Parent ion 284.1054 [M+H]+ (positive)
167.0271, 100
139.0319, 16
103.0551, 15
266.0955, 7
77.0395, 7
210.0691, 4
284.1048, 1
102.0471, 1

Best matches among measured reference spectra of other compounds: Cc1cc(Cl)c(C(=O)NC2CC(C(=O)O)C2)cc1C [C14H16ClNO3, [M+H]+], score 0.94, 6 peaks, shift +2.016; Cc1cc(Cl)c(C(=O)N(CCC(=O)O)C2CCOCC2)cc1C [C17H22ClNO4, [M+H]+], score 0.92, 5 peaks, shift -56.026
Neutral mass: 283.0975
Deduce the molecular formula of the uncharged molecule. C14H18ClNO3
Deduced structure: Cc1cc(Cl)c(C(=O)NC(C)C(C)C(=O)O)cc1C
Which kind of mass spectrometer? Bruker timsTOF Pro 2
Collision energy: 20/40/60 eV combined
CCS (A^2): 162.5
